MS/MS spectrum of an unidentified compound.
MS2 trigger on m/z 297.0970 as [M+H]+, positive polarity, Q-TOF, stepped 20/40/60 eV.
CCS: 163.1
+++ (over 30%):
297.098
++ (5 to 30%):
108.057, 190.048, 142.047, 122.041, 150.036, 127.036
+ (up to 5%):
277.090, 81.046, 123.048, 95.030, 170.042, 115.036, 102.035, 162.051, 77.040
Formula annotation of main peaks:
277.090 C13H11F2N4O+; 170.042 C8H6F2NO+
From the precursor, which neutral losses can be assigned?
FH (hydrogen fluoride) to 277.090
Formula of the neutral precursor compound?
C13H11F3N4O
2D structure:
O=c1c(C(F)(F)F)cc(C2CC2)nn1Cc1ncccn1
